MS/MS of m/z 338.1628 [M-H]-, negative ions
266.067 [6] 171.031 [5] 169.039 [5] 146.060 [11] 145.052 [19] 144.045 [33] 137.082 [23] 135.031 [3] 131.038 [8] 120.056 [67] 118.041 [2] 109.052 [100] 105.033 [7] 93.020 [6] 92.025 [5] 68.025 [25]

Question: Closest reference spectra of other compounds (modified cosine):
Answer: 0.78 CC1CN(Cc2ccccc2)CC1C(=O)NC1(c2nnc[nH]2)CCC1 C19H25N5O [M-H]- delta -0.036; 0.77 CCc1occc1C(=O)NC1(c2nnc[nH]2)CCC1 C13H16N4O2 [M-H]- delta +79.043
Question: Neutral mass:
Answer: 339.1695
Question: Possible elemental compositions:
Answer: C18H21N5O2 (+1.6 ppm), C14H26FNO7 (+2.2 ppm), C11H26N5O5P (+8.6 ppm), C15H22F5N3 (-9.8 ppm); 33 CHNOPSFCl formulas within 10 ppm
Question: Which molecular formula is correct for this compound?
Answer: C18H21N5O2
Question: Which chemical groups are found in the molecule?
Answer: amide, benzene ring, indole
Question: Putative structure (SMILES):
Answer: CCOc1cccc2[nH]cc(CC(=O)NC3(c4nnc[nH]4)CCC3)c12
Question: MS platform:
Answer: Bruker timsTOF Pro 2
Question: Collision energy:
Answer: 60 eV
Question: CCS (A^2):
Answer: 179.4
